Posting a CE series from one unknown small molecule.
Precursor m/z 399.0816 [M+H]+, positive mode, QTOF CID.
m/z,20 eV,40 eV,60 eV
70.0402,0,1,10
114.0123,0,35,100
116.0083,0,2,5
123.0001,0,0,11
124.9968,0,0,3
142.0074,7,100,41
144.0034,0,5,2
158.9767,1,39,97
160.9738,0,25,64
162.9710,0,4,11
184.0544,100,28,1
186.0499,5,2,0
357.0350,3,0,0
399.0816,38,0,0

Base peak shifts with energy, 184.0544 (C7H10N3OS+) first, then 114.0123 (C3H4N3S+) at the top of the ramp.
{"formula": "C17H20Cl2N4OS", "smiles": "CC(C)n1cnnc1SCC(=O)N(Cc1ccc(Cl)c(Cl)c1)C1CC1"}
